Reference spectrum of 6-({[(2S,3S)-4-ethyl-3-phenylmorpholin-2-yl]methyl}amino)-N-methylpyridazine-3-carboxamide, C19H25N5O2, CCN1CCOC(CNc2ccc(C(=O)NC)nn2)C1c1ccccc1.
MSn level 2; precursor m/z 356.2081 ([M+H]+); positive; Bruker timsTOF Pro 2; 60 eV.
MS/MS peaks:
**30-100%** 79.0290	91.0544	115.0546	165.0772
**5-30%** 72.0809	103.0540	105.0698	106.0399	108.0557	132.0813	134.0357	144.0810
Collision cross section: 187.8
